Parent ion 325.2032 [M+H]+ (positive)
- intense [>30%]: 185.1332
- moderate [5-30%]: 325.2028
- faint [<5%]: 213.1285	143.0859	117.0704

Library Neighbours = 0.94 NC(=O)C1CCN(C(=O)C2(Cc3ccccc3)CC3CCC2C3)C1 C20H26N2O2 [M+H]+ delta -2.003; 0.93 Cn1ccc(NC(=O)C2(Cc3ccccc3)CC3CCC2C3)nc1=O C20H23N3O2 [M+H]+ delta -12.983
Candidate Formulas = C17H29N2O2P (-2.3 ppm), C19H24N4O (+2.8 ppm), C11H28N6O3S (+4.8 ppm), C14H24F4N4 (+6.8 ppm), C16H28N4OS (-7.6 ppm); 23 CHNOPSFCl formulas within 10 ppm
Formula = C19H24N4O
Precursor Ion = C19H25N4O+
Fragments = 185.1332 C14H17+
Smiles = CC(NC(=O)C1(Cc2ccccc2)CC2CCC1C2)c1nc[nH]n1
Instrument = Bruker timsTOF Pro 2
Collision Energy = 20 eV
Ccs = 174.0
